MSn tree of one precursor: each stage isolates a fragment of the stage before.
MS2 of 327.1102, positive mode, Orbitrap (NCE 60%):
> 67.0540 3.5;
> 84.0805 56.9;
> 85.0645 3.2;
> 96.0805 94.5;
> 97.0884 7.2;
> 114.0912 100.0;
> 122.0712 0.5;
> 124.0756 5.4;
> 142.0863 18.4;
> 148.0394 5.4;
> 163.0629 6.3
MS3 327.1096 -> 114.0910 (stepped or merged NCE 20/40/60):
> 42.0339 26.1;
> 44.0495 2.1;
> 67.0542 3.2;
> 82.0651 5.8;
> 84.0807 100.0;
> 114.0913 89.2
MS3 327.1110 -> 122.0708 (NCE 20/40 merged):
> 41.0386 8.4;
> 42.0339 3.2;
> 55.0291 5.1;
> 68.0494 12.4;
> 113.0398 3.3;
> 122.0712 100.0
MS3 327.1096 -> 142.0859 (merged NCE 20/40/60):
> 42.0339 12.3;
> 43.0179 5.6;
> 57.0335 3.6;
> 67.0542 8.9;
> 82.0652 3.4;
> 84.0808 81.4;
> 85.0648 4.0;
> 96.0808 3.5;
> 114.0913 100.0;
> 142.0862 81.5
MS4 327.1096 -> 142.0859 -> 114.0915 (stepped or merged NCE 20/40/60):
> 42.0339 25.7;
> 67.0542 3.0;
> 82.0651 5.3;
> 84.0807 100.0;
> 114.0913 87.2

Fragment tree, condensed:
C15H20ClN2O4+ -(C9H8ClNO3)-> C6H12NO+
C15H20ClN2O4+ -(C8H8ClNO2)-> C7H12NO2+ -(CO)-> C6H12NO+
- Name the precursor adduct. [M+H]+
- Chemical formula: C15H19ClN2O4
- Tentative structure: CC1(C(=O)O)CCCN1CC(=O)Nc1ccc(OC)c(Cl)c1
